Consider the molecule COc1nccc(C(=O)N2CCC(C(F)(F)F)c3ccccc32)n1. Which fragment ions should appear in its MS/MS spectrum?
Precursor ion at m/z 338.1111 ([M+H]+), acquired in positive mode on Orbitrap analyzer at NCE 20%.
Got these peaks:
95.0237	2
109.0394	12
281.0896	6
310.1161	5
323.0877	3
338.1109	100
